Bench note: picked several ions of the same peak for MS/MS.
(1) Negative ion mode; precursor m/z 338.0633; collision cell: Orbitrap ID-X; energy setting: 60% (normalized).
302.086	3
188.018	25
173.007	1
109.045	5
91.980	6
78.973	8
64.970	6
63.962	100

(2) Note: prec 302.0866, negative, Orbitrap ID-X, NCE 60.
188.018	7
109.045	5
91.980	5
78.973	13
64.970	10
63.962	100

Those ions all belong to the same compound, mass 303.0939 from 338.0633 as [M+Cl]-, 303.0939 from 302.0866 as [M-H]-.
1. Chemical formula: C13H18FNO4S
2. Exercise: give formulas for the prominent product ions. from the [M-H]- precursor, 188.018 C10H6NOS-; 64.970 HO2S-; 63.962 O2S-
3. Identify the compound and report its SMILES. c1ccc(F)cc1CS(=O)(=O)NCC1(O)CCOCC1
